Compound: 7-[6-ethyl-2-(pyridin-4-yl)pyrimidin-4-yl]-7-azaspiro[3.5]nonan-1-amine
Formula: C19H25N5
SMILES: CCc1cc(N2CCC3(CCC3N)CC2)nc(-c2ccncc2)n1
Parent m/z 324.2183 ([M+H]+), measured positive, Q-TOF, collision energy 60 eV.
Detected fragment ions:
{"productMz": [80.0501,105.0453,171.0782,184.0884,186.1027,199.0993,213.1141,224.1173,238.1336,251.1285,252.1494,281.1765],
 "i": [18,33,18,36,20,19,91,16,27,35,44,100],
 "ion": ["C5H6N+","C6H5N2+","C10H9N3+","C11H10N3+","C11H12N3+","C11H11N4+","C12H13N4+","C14H14N3+","C15H16N3+","C15H15N4+","C16H18N3+","C17H21N4+"]}
Ion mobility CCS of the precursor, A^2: 187.5
